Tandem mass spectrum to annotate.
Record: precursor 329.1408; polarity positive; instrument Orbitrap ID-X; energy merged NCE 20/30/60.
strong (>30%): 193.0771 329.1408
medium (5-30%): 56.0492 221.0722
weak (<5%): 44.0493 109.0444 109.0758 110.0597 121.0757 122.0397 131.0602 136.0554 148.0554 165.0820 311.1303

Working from [M+H]+: M = 329.1408 - 1.0073 = 328.1335 Da.
Elemental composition C17H17FN4O2 (-0.1 ppm, RDBE 11), picked from 27 formulas within 5 ppm.
Reading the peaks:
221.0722 C11H10FN2O2+, loss of C6H8N2
193.0771 C10H10FN2O+, loss of C7H8N2O
165.0820 C9H10FN2+, loss of C8H8N2O2
122.0397 C7H5FN+, loss of C10H13N3O2
56.0492 C3H6N+, loss of C14H12FN3O2
44.0493 C2H6N+, loss of C15H12FN3O2
Record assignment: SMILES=O=C(CN1CCN(c2ccc(F)cc2)C1=O)NCc1ccccn1; formula=C17H17FN4O2
